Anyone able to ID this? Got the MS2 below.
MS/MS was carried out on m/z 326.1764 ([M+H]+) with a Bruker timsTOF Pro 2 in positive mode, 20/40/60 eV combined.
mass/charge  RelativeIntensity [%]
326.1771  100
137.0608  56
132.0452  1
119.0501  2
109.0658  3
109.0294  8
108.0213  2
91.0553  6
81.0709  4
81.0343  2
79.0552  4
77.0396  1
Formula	C20H23NO3
Smiles	CCCc1occc1C(=O)N1CC2(CCOCC2)c2ccccc21
